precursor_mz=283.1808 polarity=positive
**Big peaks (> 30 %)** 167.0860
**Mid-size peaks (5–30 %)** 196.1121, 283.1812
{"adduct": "[M+H]+", "neutral_mass": "282.1732", "formula": "C18H22N2O", "smiles": "CC(C)NC(=O)CNCc1cccc(-c2ccccc2)c1", "instrument": "Bruker timsTOF Pro 2", "collision_energy": "20 eV", "ccs": "179.1"}
